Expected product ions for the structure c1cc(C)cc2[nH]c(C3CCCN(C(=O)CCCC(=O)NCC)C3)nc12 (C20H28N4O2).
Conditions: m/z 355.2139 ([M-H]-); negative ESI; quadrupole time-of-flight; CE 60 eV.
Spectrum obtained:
- +++ (>30%): 145.0772 [C9H9N2-], 214.1350 [C13H16N3-]
- ++ (5-30%): 144.0695 [C9H8N2-], 157.0773 [C10H9N2-], 212.1194 [C13H14N3-]
- + (<5%): 170.0845 [C11H10N2-], 171.0926 [C11H11N2-], 185.1084 [C12H13N2-]
